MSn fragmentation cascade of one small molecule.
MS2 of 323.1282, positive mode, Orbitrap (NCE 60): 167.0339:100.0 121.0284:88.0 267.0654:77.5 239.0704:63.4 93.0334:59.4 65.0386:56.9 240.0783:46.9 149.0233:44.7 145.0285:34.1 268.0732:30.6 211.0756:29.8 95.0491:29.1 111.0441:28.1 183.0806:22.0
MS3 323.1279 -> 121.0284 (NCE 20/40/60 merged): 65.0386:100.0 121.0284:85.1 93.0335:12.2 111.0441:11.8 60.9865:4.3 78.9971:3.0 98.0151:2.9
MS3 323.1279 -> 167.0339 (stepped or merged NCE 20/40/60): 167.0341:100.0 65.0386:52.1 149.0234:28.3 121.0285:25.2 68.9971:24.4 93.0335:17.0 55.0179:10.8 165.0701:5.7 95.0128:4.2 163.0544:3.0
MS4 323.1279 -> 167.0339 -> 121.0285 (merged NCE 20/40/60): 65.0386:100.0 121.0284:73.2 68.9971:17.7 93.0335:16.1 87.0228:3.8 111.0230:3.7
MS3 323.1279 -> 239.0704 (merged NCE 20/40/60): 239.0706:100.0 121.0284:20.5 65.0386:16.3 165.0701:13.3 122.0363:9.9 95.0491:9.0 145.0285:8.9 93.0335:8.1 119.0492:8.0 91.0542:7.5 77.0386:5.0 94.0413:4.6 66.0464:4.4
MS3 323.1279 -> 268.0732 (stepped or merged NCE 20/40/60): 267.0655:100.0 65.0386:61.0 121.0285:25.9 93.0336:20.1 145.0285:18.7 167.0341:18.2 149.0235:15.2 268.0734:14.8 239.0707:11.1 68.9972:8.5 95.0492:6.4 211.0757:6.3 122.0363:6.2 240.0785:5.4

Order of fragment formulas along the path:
C20H19O4+ -(C5H8O)-> C15H11O3+
C20H19O4+ -(C4H7)-> C16H12O4+
adduct	[M+H]+
formula	C20H18O4
np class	Shikimates and Phenylpropanoids; Flavonoids
smiles	CC(C)=CCc1cc2c(=O)cc(-c3ccc(O)cc3)oc2cc1O
name	Licoflavone A
